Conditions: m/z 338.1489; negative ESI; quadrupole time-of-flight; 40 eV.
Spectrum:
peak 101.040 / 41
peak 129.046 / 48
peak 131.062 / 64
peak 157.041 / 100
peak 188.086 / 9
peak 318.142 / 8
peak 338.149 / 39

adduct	[M-H]-
formula	C17H20F3N3O
smiles	CN(C(=O)Cc1n[nH]c2ccccc12)C1CCC(C(F)(F)F)CC1
name	2-(1H-indazol-3-yl)-N-methyl-N-[(1s,4s)-4-(trifluoromethyl)cyclohexyl]acetamide
